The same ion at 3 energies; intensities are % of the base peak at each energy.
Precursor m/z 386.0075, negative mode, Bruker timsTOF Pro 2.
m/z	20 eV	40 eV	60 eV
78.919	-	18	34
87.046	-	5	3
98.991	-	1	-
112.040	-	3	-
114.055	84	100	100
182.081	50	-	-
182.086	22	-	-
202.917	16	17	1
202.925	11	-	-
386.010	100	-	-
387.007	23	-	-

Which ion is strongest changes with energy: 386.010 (C15H17BrNO4S-) at the low end, 114.055 (C5H8NO2-) at the high end.
1. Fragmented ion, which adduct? [M-H]-
2. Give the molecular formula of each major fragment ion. 202.917 C6H4BrOS-, 182.081 C9H12NO3-, 114.055 C5H8NO2-, 78.919 Br-
3. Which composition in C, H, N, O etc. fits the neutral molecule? C15H18BrNO4S
4. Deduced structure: O=C(O)C1CCCN1C(=O)CCCS(=O)c1ccc(Br)cc1
